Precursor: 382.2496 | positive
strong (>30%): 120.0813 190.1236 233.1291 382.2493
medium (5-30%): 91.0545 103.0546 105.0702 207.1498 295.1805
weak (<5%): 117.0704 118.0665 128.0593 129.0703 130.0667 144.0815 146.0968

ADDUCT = [M+H]+
CANDIDATE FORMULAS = C17H37Cl2N5 (-0.7 ppm), C23H31N3O2 (+1.8 ppm), C18H32ClN7 (+4.1 ppm); 33 CHNOPSFCl formulas within 10 ppm
FORMULA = C23H31N3O2
PRECURSOR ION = C23H32N3O2+
RDBE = 10
SMILES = C1CN(CC(NC(=O)NC(C)CCc2ccccc2)c2ccccc2)CCO1
NAME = 1-[2-(morpholin-4-yl)-1-phenylethyl]-3-(4-phenylbutan-2-yl)urea
INSTRUMENT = Bruker timsTOF Pro 2
COLLISION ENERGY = stepped 20/40/60 eV
CCS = 193.3
